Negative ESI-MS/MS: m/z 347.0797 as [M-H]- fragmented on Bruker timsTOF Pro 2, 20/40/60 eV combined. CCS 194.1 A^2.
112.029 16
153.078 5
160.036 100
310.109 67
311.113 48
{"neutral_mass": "348.0868", "formula": "C13H15F3N4O2S", "name": "1-ethyl-N-{2-[4-(trifluoromethyl)pyridin-2-yl]ethyl}-1H-pyrazole-4-sulfonamide", "smiles": "CCn1cc(S(=O)(=O)NCCc2cc(C(F)(F)F)ccn2)cn1"}
